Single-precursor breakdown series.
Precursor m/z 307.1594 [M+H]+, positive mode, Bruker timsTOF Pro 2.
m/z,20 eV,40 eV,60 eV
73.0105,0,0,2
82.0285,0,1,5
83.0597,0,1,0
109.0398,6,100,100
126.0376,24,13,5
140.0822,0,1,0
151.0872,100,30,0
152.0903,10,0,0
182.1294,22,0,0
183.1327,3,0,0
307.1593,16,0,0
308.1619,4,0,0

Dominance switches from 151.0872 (C8H11N2O+) to 109.0398 (C5H5N2O+) across the collision energy range.
Question: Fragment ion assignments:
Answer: 182.1294 C9H16N3O+, 151.0872 C8H11N2O+, 126.0376 C6H8NS+, 109.0398 C5H5N2O+
Question: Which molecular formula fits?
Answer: C15H22N4OS
Question: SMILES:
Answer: Cc1cnc(CCN(C)C(=O)c2cn(C(C)C)nc2C)s1
